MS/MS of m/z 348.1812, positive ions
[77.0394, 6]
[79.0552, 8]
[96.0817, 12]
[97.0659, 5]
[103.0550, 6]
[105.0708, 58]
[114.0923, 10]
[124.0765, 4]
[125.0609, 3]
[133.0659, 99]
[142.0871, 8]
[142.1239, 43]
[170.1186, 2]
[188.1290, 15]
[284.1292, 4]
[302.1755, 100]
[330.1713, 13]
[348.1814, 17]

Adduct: [M+H]+
Formula: C19H25NO5
Fragments: 302.1755 C18H24NO3+, 133.0659 C9H9O+, 105.0708 C8H9+
Neutral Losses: CH2O2 (formic acid (or H2O + CO)) to 302.1755
Diagnostic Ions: 77.0394 = phenyl
Smiles: CCOC1CC(NC(=O)C2CCOc3ccccc32)(C(=O)O)C1(C)C
Instrument: Bruker timsTOF Pro 2
Collision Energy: 20/40/60 eV combined
Ccs: 176.7
